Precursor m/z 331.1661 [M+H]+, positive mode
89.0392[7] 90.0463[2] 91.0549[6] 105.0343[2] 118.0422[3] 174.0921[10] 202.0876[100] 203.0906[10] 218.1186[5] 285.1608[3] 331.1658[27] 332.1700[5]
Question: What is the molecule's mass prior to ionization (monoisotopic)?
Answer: 330.1580
Question: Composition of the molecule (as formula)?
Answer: C18H22N2O4
Question: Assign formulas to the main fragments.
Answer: 285.1608 C17H21N2O2+, 218.1186 C13H16NO2+, 202.0876 C12H12NO2+, 174.0921 C11H12NO+, 91.0549 C7H7+, 89.0392 C7H5+
Question: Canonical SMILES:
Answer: CC1(C(=O)O)CCN(C(=O)c2ccc(CN3CCCC3=O)cc2)C1
Question: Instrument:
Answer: Bruker timsTOF Pro 2
Question: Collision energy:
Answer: stepped 20/40/60 eV
Question: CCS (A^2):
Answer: 184.4
